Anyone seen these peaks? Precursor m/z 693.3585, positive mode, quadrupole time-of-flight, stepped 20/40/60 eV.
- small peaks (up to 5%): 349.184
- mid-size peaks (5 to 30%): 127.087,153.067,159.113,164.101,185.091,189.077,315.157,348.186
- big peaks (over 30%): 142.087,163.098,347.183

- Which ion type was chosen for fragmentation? [2M+H]+
- What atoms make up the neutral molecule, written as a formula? C16H22N6O3
- Molecular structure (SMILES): COC(=O)N1CCCC(NC(=O)Nc2cnc3c(c2)c(C)nn3C)C1
- Compound: methyl 3-[({1,3-dimethyl-1H-pyrazolo[3,4-b]pyridin-5-yl}carbamoyl)amino]piperidine-1-carboxylate
